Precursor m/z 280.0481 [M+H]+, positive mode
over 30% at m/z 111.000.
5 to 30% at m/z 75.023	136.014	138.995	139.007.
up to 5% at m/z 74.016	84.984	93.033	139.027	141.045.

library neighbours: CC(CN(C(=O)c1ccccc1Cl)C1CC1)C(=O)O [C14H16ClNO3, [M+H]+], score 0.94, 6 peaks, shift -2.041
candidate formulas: C12H10ClN3O3 (-0.9 ppm), C7H7F2N5O5 (-2.5 ppm), C5H16Cl2N5O2P (-3.7 ppm), C10H15ClNO4P (-6.8 ppm), C6H12ClF2N3O5 (-9.1 ppm); 42 CHNOPSFCl formulas within 10 ppm
formula: C12H10ClN3O3
precursor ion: C12H11ClN3O3+
fragments: 138.995 C7H4ClO+; 111.000 C6H4Cl+; 75.023 C6H3+
groups: ester, amide, methoxy, benzene ring, pyrazole, aryl chloride
smiles: COC(=O)c1n[nH]cc1NC(=O)c1ccccc1Cl
instrument: Bruker timsTOF Pro 2
collision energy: 60 eV
ccs: 240.8
